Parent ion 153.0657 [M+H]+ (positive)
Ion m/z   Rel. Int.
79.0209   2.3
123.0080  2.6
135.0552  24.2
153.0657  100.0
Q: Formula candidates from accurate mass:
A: C7H8N2O2 (-1.0 ppm)
Q: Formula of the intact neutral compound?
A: C7H8N2O2
Q: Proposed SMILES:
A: O=C(O)c1n[nH]c2c1CCC2
Q: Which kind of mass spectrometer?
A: Orbitrap ID-X
Q: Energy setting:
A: 20% (normalized)
